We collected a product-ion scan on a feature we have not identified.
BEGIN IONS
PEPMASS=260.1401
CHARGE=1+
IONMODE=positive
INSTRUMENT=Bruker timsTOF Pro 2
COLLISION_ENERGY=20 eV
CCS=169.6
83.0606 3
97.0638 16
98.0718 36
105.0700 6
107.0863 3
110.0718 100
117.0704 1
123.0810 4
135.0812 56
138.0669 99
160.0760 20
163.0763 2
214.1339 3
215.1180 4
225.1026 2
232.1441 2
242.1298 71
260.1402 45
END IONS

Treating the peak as [M+H]+ leaves a neutral of 260.1401 - 1.0073 = 259.1328 Da.
Tolerance 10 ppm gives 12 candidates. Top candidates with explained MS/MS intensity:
C7H17N9S +0.2 ppm, 37%
C11H18FN3O3 -1.5 ppm, 93%
C14H17N3O2 +2.9 ppm, 100%
C9H18ClN7 +6.2 ppm, 79%
C7H14FN9O +8.8 ppm, 82%
On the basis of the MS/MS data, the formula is C14H17N3O2 (+2.9 ppm; 8 rings and double bonds).
Sub-formulas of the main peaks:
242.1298 C14H16N3O+, loss of water (H2O)
138.0669 C6H8N3O+, loss of C8H10O
135.0812 C9H11O+, loss of C5H7N3O
110.0718 C5H8N3+, loss of C9H10O2
98.0718 C4H8N3+, loss of C10H10O2
The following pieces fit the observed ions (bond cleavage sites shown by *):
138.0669 *CC(=O)Nc1cc(C)n[nH]1
135.0812 *COc1cc(C)cc(C)c1
98.0718 *Nc1cc(C)n[nH]1
Output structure c1(NC(=O)COc2cc(C)cc(C)c2)cc(C)n[nH]1, formula C14H17N3O2.
